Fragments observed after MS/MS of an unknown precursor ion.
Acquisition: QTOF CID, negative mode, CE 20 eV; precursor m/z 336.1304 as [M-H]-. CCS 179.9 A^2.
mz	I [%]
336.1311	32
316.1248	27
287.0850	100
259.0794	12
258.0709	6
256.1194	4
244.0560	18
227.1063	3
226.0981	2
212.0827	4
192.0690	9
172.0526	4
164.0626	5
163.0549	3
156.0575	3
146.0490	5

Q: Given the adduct [M-H]-, what is the neutral mass? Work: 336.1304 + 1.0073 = 337.1377 Da.
47 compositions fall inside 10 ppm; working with C15H20FN5OS (+1.2 ppm; RDBE 8).
The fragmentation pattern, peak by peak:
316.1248 C15H18N5OS-, loss of hydrogen fluoride (FH)
287.0850 C13H13N5OS-, loss of C2H6F
256.1194 C13H14N5O-, loss of C2H5FS
192.0690 C8H7FN5-, loss of C7H12OS
Q: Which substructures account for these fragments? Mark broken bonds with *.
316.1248 *c1ccc(-n2nnnc2C)cc1NC(=O)C(SCC)C(C)C
287.0850 *SC(C(=O)Nc1cc(-n2nnnc2C)ccc1*)C(C)C
256.1194 *c1ccc(-n2nnnc2C)cc1NC(=O)C(*)C(C)C
192.0690 *Nc1cc(-n2nnnc2C)ccc1F
In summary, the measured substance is CCSC(C(=O)Nc1cc(-n2nnnc2C)ccc1F)C(C)C, of composition C15H20FN5OS.
